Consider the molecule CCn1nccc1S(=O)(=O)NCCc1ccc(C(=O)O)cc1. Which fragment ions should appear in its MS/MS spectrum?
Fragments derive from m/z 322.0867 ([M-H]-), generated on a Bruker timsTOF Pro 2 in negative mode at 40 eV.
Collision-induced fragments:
- Tall: 91.0557 [C7H7-], 135.0449 [C8H7O2-]
- Medium: 146.0024 [C3H4N3O2S-], 174.0346 [C5H8N3O2S-]
- Short: 77.9647 [NO2S-], 95.0613 [C5H7N2-], 159.0227 [C5H7N2O2S-]
